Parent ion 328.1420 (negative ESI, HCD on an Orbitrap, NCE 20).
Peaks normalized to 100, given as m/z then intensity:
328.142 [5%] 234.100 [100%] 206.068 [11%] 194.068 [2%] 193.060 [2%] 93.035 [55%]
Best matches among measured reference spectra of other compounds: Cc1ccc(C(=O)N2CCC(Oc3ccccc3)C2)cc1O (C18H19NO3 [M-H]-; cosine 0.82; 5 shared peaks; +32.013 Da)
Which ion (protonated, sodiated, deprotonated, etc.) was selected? [M-H]-
Molecule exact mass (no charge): 329.1488
Formulas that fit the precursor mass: C16H19N5O3 (+1.5 ppm), C10H25Cl2N7O (-1.5 ppm), C12H24FNO8 (+2.1 ppm); 19 CHNOPSFCl formulas within 5 ppm
Top-ranked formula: C16H19N5O3
2D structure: Cn1c(=O)c2c(nc(N)n2CCCOc2ccccc2)n(C)c1=O
